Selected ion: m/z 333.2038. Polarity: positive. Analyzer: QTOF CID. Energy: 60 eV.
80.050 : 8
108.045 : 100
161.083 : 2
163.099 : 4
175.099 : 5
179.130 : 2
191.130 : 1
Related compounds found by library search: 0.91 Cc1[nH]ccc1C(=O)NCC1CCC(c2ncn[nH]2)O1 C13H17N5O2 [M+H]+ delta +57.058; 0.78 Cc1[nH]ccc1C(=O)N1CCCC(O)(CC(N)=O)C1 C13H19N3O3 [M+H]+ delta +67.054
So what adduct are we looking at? [M+H]+
What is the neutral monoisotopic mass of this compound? 332.1961
Deduce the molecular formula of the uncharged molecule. C16H24N6O2
Ring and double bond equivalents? 8
Proposed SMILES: CN(C)c1nnc(C2CC(O)C(CNC(=O)c3ccn(C)c3)C2)[nH]1
